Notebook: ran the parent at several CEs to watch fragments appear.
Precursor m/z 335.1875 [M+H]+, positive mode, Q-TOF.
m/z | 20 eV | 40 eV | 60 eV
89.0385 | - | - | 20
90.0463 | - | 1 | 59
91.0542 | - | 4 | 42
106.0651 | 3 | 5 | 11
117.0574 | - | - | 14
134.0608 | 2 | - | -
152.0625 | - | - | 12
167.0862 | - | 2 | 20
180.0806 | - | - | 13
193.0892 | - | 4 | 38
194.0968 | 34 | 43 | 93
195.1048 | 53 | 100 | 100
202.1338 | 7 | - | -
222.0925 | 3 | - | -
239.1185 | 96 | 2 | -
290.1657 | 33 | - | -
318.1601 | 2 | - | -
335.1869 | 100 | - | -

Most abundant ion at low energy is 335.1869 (C20H23N4O+); at high energy it is 195.1048 (C14H13N+).
1. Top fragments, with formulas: 290.1657 C19H20N3+; 239.1185 C15H15N2O+; 195.1048 C14H13N+; 194.0968 C14H12N+; 193.0892 C14H11N+; 180.0806 C13H10N+; 167.0862 C13H11+; 117.0574 C8H7N+
2. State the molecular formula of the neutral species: C20H22N4O
3. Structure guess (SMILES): Cc1cc(C)n(Cc2cccc(NC(C(N)=O)c3ccccc3)c2)n1
4. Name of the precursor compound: 2-({3-[(3,5-dimethyl-1H-pyrazol-1-yl)methyl]phenyl}amino)-2-phenylacetamide
